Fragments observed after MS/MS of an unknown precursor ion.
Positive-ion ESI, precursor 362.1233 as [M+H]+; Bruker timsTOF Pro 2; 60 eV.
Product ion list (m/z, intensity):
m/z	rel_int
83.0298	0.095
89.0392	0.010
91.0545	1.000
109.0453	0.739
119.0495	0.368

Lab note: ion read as [M+H]+, so M = 362.1233 - 1.0073 = 361.1160 Da.
Mass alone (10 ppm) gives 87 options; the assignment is C19H20FNO3S, error +3.4 ppm, RDBE 10.
Sub-formulas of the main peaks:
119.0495 C8H7O+, loss of C11H14FNO2S
109.0453 C7H6F+, loss of C12H15NO3S; fluorobenzyl
91.0545 C7H7+, loss of C12H14FNO3S; benzyl/tropylium
Each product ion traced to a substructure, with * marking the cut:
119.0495 *C(=O)c1ccccc1C
109.0453 *Cc1ccccc1F
91.0545 *c1ccccc1C
Identified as Cc1ccccc1C(=O)N(Cc1ccccc1F)C1CCS(=O)(=O)C1 (molecular formula C19H20FNO3S).
